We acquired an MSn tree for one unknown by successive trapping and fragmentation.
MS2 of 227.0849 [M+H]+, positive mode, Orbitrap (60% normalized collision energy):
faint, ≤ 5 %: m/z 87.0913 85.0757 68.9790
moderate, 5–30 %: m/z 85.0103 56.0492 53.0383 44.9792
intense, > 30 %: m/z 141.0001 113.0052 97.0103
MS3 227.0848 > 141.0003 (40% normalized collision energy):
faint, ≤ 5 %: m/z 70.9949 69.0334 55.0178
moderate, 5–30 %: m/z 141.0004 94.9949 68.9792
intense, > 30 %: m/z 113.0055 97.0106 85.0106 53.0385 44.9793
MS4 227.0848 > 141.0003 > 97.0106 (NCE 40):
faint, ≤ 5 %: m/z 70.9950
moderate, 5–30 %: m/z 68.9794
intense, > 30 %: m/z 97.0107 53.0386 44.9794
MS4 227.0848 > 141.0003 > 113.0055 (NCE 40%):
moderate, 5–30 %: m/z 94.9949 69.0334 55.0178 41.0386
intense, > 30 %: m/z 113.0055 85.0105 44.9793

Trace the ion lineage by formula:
C10H15N2O2S+ -(C4H10N2)-> C6H5O2S+ -(CO2)-> C5H5S+
C10H15N2O2S+ -(C4H10N2)-> C6H5O2S+ -(CO)-> C5H5OS+
Question: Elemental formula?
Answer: C10H14N2O2S
Question: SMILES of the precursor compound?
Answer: O=C(O)c1ccc(CN2CCNCC2)s1
Question: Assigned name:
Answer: 5-(piperazin-1-ylmethyl)thiophene-2-carboxylic acid
